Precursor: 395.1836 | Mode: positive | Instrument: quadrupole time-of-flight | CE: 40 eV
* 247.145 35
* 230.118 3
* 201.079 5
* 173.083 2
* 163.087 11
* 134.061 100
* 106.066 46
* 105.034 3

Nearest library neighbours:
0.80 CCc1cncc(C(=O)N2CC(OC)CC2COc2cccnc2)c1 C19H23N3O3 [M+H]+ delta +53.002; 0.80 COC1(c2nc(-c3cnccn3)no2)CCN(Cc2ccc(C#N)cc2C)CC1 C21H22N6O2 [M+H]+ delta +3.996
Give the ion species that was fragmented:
[M+H]+
Formula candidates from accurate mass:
C20H22N6O3 (+2.5 ppm), C10H20F6N10 (-3.4 ppm), C16H27F5O5 (-3.9 ppm), C12H29F2N4O6P (-7.5 ppm); 105 CHNOPSFCl formulas within 10 ppm
Formula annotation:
C20H22N6O3
Structure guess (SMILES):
COC1(c2nc(-c3cnccn3)no2)CCN(Cc2ccc(C(N)=O)cc2)CC1
